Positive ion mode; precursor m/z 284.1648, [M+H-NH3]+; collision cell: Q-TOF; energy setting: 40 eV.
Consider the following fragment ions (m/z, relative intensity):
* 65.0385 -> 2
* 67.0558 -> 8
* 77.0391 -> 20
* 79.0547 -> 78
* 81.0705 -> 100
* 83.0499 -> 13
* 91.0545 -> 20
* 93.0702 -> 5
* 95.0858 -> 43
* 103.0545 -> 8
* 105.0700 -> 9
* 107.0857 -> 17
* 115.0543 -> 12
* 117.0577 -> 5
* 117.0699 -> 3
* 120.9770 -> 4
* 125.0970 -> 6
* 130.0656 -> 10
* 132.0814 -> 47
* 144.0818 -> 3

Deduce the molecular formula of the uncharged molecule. C18H24N2O2
2D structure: NC1c2ccccc2CC1NC(=O)C1(C2CC2)CCOCC1
